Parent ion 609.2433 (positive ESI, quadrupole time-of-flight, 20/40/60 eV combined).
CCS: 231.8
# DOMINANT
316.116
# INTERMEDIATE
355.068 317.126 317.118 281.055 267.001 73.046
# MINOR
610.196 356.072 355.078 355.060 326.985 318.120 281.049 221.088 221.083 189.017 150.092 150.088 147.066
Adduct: [2M+Na]+
Neutral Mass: 293.1263
Formula: C15H19NO5
Precursor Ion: C30H38N2NaO10+
Groups: carboxylic acid; amide; benzene ring
Smiles: CC(C)CN(CCC(=O)O)C(=O)c1cccc2c1OCO2
